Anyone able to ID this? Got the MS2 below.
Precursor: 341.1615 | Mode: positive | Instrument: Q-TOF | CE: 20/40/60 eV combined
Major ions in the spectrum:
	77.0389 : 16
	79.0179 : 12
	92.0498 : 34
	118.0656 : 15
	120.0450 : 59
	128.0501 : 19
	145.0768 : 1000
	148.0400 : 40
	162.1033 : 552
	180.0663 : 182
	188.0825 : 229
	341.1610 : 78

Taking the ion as [M+H]+, the neutral mass is 341.1615 - 1.0073 = 340.1542 Da.
The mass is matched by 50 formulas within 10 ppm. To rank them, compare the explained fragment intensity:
C11H20N10OS 0.0 ppm, 100%
C15H21FN4O4 -1.4 ppm, 100%
C18H20N4O3 +2.0 ppm, 100%
C16H25N2O4P -2.9 ppm, 100%
C13H21ClN8O +4.5 ppm, 100%
Coverage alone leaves C18H20N4O3 and C11H20N10OS tied. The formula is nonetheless C18H20N4O3 (+2.0 ppm, RDBE 11).
Fragments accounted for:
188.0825 C10H10N3O+, loss of C8H11NO2
180.0663 C9H10NO3+, loss of C9H11N3
162.1033 C9H12N3+, loss of C9H9NO3
148.0400 C8H6NO2+, loss of C10H15N3O
145.0768 C9H9N2+, loss of C9H12N2O3
120.0450 C7H6NO+, loss of C11H15N3O2
92.0498 C6H6N+, loss of C12H15N3O3
Confirmed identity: methyl 2,4-dimethyl-5-{[(1-methyl-1H-1,3-benzodiazol-2-yl)methyl]carbamoyl}-1H-pyrrole-3-carboxylate, C18H20N4O3, COC(=O)c1c(C)[nH]c(C(=O)NCc2nc3ccccc3n2C)c1C
